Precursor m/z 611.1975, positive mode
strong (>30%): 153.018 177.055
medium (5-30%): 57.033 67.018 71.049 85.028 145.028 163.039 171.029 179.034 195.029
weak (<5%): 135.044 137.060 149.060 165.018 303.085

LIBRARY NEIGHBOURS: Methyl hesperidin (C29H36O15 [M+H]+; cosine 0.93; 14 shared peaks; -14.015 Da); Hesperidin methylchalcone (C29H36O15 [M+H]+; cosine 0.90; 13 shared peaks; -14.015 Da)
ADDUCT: [M+H]+
CANDIDATE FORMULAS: C17H30F4N10O8S (-0.4 ppm), C28H34O15 (+0.7 ppm), C24H34Cl2F6N4O3 (-1.6 ppm), C19H40Cl2F3N4O8P (-1.7 ppm), C28H37Cl2FN6S2 (+3.3 ppm); 451 CHNOPSFCl formulas within 5 ppm
FORMULA: C28H34O15
PRECURSOR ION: C28H35O15+
RDBE: 12
NP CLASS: Shikimates and Phenylpropanoids; Flavonoids
SMILES: COc1ccc(C2CC(=O)c3c(O)cc(OC4OC(CO)C(O)C(O)C4OC4OC(C)C(O)C(O)C4O)cc3O2)cc1O
NAME: Neohesperidin
INSTRUMENT: Orbitrap ID-X
COLLISION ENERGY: NCE 60
